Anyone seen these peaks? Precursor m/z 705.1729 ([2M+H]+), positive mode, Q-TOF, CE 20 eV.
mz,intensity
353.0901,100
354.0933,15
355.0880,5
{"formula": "C16H17ClN2O5", "fragments": "353.0901 C16H18ClN2O5+"}
